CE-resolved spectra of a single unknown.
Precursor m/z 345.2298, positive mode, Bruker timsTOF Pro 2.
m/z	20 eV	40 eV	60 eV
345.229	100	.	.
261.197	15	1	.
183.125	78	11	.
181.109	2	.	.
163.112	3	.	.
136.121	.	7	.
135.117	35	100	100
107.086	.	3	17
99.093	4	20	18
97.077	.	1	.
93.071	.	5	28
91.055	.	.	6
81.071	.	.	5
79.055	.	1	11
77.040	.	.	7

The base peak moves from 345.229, C19H29N4O2+, at the lowest energy to 135.117, C10H15+, at the highest.
Adduct	[M+H]+
Fragments	261.197 C16H25N2O+, 183.125 C8H15N4O+, 135.117 C10H15+, 107.086 C8H11+, 99.093 C5H11N2+, 93.071 C7H9+, 79.055 C6H7+
Formula	C19H28N4O2
Smiles	Cc1nc(CN2CCN(C(=O)C3C4CC5CC(C4)CC3C5)CC2)no1
Name	1-(adamantane-2-carbonyl)-4-[(5-methyl-1,2,4-oxadiazol-3-yl)methyl]piperazine
